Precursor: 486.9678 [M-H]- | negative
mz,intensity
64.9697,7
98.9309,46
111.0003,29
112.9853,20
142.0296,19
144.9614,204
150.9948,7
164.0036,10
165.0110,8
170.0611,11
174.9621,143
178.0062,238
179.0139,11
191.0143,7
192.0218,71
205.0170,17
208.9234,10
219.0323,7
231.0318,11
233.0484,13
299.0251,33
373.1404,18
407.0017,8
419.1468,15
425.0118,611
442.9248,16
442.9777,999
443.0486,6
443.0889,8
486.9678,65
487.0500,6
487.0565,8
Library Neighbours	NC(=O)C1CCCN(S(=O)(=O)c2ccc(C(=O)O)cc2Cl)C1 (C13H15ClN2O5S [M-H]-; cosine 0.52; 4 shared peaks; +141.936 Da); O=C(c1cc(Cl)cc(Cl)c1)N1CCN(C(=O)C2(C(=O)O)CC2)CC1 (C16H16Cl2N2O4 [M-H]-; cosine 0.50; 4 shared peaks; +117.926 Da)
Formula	C19H15Cl3N2O5S
Fragments	442.9777 C18H14Cl3N2O3S-, 192.0218 C10H7ClNO-, 178.0062 C9H5ClNO-, 174.9621 C6H4ClO2S-, 144.9614 C6H3Cl2-
Smiles	O=C(O)c1cc2c(Cl)c(N3CCN(S(=O)(=O)c4c(Cl)cccc4Cl)CC3)ccc2o1
Name	Vonafexor
Instrument	Orbitrap ID-X
Collision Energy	stepped or merged NCE 15/20/60
